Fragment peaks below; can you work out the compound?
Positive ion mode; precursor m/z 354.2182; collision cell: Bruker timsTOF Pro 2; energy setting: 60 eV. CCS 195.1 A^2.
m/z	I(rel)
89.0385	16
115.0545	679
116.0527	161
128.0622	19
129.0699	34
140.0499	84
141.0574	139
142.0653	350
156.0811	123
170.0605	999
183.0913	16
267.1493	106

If [M+H]+ is correct, the neutral compound is 354.2182 - 1.0073 = 353.2109 Da.
Formula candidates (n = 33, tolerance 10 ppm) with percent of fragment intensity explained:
C12H29FN7O2P +1.4 ppm, 69%
C21H27N3O2 +1.7 ppm, 94%
C16H28ClN7 +4.1 ppm, 68%
Top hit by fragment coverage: C21H27N3O2 [+1.7 ppm, RDBE 10]
Observed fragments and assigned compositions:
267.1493 C17H19N2O+, loss of morpholine (C4H9NO)
170.0605 C11H8NO+, loss of C10H20N2O
156.0811 C11H10N+, loss of C10H18N2O2
142.0653 C10H8N+, loss of C11H20N2O2
141.0574 C10H7N+, loss of C11H21N2O2
140.0499 C10H6N+, loss of C11H22N2O2
115.0545 C9H7+, loss of C12H21N3O2
Proposed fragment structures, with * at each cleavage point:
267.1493 *CC1CCCCN1C(=O)c1ccc(C2(C#N)CC2)cc1
170.0605 *C(=O)c1ccc(C2(C#N)CC2)cc1
142.0653 *c1ccc(C2(C#N)CC2)cc1
141.0574 *c1ccc(C2(C#N)CC2)cc1
Our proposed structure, C1(CN2CCOCC2)CCCCN1C(=O)c1ccc(C2(C#N)CC2)cc1, matches the formula C21H27N3O2.
